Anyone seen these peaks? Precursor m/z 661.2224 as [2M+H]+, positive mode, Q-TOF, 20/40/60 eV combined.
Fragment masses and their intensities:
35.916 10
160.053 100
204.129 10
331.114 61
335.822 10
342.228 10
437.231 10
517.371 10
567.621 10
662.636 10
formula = C14H22N2O3S2
fragments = 331.114 C14H23N2O3S2+
smiles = c1(S(=O)(=O)NC(C)C(=O)NC2CCCC2)ccc(CC)s1
